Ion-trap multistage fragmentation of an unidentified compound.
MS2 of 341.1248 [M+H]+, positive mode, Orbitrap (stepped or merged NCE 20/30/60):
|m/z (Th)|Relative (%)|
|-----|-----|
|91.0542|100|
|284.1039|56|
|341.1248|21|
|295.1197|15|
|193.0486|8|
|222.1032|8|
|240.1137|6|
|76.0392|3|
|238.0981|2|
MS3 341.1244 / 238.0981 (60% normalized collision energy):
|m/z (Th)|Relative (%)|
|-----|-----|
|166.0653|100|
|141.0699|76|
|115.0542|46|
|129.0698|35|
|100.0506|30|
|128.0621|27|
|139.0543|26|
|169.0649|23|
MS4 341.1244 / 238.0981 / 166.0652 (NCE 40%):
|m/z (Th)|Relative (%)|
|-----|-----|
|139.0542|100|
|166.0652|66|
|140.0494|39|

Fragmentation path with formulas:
C17H17N4O4+, minus C3H5NO3 gives C14H12N3O+
Formula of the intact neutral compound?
C17H16N4O4
SMILES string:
O=C(O)CNC(=O)c1c(=O)cc(CCc2ccccc2)n2[nH]cnc12
What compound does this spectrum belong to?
Enarodustat
